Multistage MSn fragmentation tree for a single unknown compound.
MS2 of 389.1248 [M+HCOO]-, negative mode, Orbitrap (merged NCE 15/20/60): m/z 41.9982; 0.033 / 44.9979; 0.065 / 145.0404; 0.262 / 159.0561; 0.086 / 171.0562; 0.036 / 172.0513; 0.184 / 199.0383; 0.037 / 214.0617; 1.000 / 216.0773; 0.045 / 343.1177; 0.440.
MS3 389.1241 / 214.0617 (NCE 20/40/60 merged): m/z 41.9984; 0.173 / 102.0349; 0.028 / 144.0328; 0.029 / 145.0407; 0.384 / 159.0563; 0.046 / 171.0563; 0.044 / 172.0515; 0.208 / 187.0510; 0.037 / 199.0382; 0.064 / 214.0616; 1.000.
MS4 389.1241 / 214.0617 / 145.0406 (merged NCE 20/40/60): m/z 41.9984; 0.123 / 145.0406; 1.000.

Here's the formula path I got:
C21H17N4O4-, minus C10H9NO2 gives C11H8N3O2-, minus C3H3NO gives C8H5N2O-
Formula	C20H16N4O2
Class	Organoheterocyclic compounds > Diazanaphthalenes > Benzodiazines
Smiles	O=C1NCc2nc3ccccc3c(=O)n2C1Cc1c[nH]c2ccccc12
Name	Glyantrypine
Main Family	Trichocomaceae
